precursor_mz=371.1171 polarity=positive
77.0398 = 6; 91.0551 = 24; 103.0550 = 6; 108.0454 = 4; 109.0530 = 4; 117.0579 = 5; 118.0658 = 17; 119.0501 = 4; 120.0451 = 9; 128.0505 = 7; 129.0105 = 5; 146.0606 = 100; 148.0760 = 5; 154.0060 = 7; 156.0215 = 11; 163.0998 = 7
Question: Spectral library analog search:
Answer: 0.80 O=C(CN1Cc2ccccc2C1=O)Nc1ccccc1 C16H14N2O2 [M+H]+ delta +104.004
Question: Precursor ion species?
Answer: [M+H]+
Question: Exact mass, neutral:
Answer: 370.1084
Question: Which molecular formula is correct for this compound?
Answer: C20H19ClN2O3
Question: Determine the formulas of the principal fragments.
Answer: 146.0606 C9H8NO+, 118.0658 C8H8N+, 91.0551 C7H7+
Question: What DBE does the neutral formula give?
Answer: 12
Question: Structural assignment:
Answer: CCC1CN(C(=O)Cc2ccc3c(c2)NC(=O)C3)c2cccc(Cl)c2O1
Question: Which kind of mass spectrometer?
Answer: Bruker timsTOF Pro 2
Question: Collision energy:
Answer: 60 eV
Question: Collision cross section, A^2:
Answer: 192.6
